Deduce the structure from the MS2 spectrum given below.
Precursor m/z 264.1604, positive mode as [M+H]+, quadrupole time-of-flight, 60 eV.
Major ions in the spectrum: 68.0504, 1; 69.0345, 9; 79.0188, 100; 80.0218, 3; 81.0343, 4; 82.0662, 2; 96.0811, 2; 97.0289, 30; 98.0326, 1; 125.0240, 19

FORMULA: C15H21NO3
SMILES: CC=CCC1CCCN(Cc2ccc(C(=O)O)o2)C1
